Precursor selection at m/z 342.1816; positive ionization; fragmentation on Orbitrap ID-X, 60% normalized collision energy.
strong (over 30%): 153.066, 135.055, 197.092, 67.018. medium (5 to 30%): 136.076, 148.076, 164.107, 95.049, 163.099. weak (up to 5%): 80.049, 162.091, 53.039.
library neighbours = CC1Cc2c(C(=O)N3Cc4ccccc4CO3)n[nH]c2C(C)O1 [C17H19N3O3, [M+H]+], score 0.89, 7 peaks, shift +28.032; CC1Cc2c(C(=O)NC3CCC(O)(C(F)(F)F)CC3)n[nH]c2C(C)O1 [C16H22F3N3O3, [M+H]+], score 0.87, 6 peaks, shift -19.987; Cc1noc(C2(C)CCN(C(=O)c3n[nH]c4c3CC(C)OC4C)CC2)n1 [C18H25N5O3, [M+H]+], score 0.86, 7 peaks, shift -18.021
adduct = [M+H]+
candidate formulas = C19H23N3O3 (+1.1 ppm), C13H29Cl2N5O (-1.7 ppm), C9H21F2N9O3 (+2.3 ppm), C13H24N7O2P (+4.1 ppm); 21 CHNOPSFCl formulas within 5 ppm
formula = C19H23N3O3
smiles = COc1ccc2c(c1)CCCN2C(=O)c1n[nH]c2c1CC(C)OC2C
